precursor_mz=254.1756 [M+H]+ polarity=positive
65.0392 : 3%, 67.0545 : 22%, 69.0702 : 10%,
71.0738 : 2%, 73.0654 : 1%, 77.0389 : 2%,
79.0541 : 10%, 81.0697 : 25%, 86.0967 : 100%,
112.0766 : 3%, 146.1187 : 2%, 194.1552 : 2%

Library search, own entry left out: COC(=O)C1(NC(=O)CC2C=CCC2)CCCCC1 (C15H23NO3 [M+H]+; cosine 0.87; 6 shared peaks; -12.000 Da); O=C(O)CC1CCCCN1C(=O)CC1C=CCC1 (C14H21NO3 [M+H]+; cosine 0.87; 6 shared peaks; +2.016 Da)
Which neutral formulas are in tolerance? C7H23N7OS (-0.6 ppm), C14H23NO3 (+2.1 ppm), C11H24FNO4 (-2.4 ppm), C9H24ClN5O (+5.5 ppm), C7H20FN7O2 (+8.2 ppm); 8 CHNOPSFCl formulas within 10 ppm
Which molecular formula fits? C14H23NO3
Fragment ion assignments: 86.0967 C5H12N+, 81.0697 C6H9+, 67.0545 C5H7+
Any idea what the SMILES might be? O=C(OC)C(NC(=O)CC1C=CCC1)C(C)(C)C
Instrument: Bruker timsTOF Pro 2
Energy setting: 40 eV
CCS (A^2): 159.8
